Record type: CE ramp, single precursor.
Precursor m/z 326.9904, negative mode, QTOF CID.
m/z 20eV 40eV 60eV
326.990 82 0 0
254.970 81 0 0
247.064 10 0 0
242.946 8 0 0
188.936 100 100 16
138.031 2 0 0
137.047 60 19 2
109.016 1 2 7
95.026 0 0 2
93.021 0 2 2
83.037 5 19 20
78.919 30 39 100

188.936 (C6H3BrFO-) rules the low-energy spectrum, and 78.919 (Br-) rules the high-energy one.
In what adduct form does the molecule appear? [M-H]-
Proposed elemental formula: C11H10BrFN4O2
Top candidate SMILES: CC(Oc1ccc(F)cc1Br)C(=O)Nc1nnc[nH]1
